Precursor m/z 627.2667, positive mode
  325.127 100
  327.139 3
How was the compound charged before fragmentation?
[2M+Na]+
Composition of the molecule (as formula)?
C15H18N4O3
Determine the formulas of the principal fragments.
325.127 C15H18N4NaO3+
MS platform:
Bruker timsTOF Pro 2
CE:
40 eV
CCS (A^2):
247.2
